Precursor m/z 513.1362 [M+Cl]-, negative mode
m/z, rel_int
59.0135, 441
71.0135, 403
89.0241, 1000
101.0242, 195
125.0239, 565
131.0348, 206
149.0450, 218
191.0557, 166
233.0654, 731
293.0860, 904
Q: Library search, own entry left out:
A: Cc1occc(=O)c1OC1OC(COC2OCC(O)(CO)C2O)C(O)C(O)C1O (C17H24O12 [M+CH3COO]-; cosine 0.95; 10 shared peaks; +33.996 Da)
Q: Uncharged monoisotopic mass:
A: 478.1686
Q: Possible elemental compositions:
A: C14H28F2N6O8S (+2.2 ppm), C19H37Cl2O7P (+2.9 ppm), C20H30O13 (-3.9 ppm), C25H31FO4S2 (+4.2 ppm), C17H33ClFN2O8P (+4.4 ppm); 164 CHNOPSFCl formulas within 5 ppm
Q: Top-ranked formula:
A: C20H30O13
Q: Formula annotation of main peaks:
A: 293.0860 C11H17O9-; 233.0654 C9H13O7-; 149.0450 C5H9O5-; 131.0348 C5H7O4-; 125.0239 C6H5O3-; 89.0241 C3H5O3-; 71.0135 C3H3O2-; 59.0135 C2H3O2-
Q: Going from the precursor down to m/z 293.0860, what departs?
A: C9H13ClO4
Q: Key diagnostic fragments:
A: 59.0135 = acetate or sugar cross-ring ion
Q: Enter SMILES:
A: O(C)c1c(OC)cc(OC2OC(COC3OCC(O)C(O)C3O)C(O)C(O)C2O)cc1OC
Q: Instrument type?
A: Orbitrap ID-X
Q: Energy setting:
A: NCE 30
